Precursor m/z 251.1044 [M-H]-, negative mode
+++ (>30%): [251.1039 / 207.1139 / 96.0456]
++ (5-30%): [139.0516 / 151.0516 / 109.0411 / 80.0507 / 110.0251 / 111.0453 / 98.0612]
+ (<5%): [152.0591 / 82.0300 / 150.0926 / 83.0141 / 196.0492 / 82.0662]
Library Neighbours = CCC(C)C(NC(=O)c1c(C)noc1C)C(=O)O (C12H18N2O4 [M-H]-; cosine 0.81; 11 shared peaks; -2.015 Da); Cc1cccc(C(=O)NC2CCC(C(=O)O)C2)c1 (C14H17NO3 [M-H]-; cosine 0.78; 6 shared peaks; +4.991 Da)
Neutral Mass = 252.1110
Candidate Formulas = C13H12N6 (-2.6 ppm), C12H16N2O4 (+2.7 ppm), C7H17ClN6O2 (+6.0 ppm), C10H13FN6O (-7.2 ppm), C12H19ClF2O (+9.6 ppm); 15 CHNOPSFCl formulas within 10 ppm
Formula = C12H16N2O4
Smiles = C=C(C)CC(NC(=O)c1c(C)noc1C)C(=O)O
Instrument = Bruker timsTOF Pro 2
Collision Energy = stepped 20/40/60 eV
